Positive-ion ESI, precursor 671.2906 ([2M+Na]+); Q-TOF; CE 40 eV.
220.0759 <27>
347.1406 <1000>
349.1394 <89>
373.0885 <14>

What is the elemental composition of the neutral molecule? C16H24N2O3S
Compute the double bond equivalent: 6
Proposed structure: COc1cc(CN(C)C(=O)NCC2CCCO2)ccc1SC
Compound: 1-{[3-methoxy-4-(methylsulfanyl)phenyl]methyl}-1-methyl-3-[(oxolan-2-yl)methyl]urea
